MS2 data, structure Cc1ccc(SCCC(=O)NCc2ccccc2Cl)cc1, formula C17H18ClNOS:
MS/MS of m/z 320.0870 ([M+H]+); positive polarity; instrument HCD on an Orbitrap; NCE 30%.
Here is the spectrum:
125.015 (100) C7H6Cl+ / 142.042 (49) C7H9ClN+ / 151.057 (38) C9H11S+ / 137.042 (38) C8H9S+ / 179.052 (36) C10H11OS+ / 97.010 (27) / 70.065 (10) C4H8N+ / 123.026 (9) C7H7S+ / 228.024 (4) C10H11ClNOS+ / 196.052 (3) C10H11ClNO+
154.068 (3) C8H12NS+ / 104.016 (3) C3H6NOS+
